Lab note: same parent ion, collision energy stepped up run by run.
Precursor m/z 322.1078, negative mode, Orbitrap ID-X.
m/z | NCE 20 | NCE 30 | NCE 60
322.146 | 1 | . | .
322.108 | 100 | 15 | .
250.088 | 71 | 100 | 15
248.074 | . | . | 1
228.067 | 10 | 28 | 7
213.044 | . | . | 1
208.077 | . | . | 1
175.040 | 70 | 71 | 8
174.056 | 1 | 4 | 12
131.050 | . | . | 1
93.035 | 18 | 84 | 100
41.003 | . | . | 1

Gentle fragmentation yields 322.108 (C19H16NO4-) as the main ion, while stronger fragmentation makes 93.035 (C6H5O-) the main ion.
Question: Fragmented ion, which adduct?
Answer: [M-H]-
Question: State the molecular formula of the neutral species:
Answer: C19H17NO4
Question: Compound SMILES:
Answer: Cc1cc(=O)oc2cc(NC(=O)C(C)Oc3ccccc3)ccc12
Question: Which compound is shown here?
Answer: N-(4-methyl-2-oxo-2H-chromen-7-yl)-2-phenoxypropanamide
